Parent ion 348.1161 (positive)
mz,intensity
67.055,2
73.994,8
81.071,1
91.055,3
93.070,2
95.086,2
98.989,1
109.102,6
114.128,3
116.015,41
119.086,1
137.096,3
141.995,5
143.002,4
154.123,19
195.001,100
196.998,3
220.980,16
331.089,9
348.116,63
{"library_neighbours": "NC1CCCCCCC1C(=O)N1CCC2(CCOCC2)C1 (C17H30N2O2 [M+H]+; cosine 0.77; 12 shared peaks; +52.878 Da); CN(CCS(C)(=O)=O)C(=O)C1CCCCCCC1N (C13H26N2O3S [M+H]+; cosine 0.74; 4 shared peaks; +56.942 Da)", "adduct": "[M+H]+", "neutral_mass": "347.1086", "candidate_formulas": "C12H21N5O3S2 (+0.7 ppm), C12H15F6N3O2 (+5.7 ppm), C8H23ClN7O2PS (+8.1 ppm); 80 CHNOPSFCl formulas within 10 ppm", "formula": "C12H21N5O3S2", "smiles": "CS(=O)(=O)Nc1nnc(NC(=O)C2CCCCCCC2N)s1", "instrument": "Bruker timsTOF Pro 2", "collision_energy": "20/40/60 eV combined", "ccs": "186.8"}
